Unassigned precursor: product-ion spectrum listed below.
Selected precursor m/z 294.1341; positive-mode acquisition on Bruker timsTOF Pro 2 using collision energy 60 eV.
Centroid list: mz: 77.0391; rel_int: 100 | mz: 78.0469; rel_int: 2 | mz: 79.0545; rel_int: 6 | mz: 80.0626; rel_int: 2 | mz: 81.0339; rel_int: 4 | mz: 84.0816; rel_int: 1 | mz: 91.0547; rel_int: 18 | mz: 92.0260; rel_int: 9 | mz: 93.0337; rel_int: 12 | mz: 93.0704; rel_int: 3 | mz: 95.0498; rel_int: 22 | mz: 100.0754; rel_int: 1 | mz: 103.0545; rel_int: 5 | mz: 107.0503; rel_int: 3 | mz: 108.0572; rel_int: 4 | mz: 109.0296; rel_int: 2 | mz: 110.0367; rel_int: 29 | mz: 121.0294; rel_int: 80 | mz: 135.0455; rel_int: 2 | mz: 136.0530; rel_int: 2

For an [M+H]+ ion, the uncharged species has mass 294.1341 - 1.0073 = 293.1268 Da.
22 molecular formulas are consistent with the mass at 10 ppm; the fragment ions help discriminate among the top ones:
C15H19NO5 +1.7 ppm, 100%
C13H16FN5O2 -6.8 ppm, 100%
C14H20N3O2P -8.5 ppm, 100%
Fragment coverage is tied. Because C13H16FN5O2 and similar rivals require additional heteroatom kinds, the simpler C15H19NO5 is chosen (+1.7 ppm; RDBE 7).
Top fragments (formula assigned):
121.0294 C7H5O2+, loss of C8H15NO3
110.0367 C6H6O2+, loss of C9H14NO3
95.0498 C6H7O+, loss of C9H13NO4
93.0337 C6H5O+, loss of C9H15NO4
92.0260 C6H4O+, loss of C9H16NO4
91.0547 C7H7+, loss of C8H13NO5
77.0391 C6H5+, loss of C9H15NO5; phenyl
Answer: C15H19NO5, C1CC1N(CC(=O)O)C(=O)COc1ccccc1OCC
